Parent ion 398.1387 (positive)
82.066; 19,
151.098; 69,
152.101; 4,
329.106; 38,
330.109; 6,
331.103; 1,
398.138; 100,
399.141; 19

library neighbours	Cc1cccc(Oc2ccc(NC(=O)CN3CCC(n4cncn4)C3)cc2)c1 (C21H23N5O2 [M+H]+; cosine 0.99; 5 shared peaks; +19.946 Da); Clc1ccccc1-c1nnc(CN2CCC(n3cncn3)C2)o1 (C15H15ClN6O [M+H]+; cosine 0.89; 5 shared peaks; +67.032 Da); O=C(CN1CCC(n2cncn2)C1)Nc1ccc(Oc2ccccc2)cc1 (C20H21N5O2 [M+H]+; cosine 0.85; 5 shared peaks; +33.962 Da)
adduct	[M+H]+
neutral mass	397.1306
candidate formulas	C20H20ClN5O2 (+2.2 ppm), C15H25F2N3O3S2 (+2.2 ppm), C10H26ClF2N7OS2 (+4.4 ppm), C16H18F3N7S (+4.5 ppm), C14H25Cl2N5O4 (+7.7 ppm); 136 CHNOPSFCl formulas within 10 ppm
formula	C20H20ClN5O2
precursor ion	C20H21ClN5O2+
groups	amide; tertiary amine; benzene ring; pyrrolidine; aryl chloride
smiles	O=C(CN1CCC(n2cncn2)C1)Nc1ccc(Oc2cccc(Cl)c2)cc1
instrument	Bruker timsTOF Pro 2
collision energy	20 eV
ccs	207.5
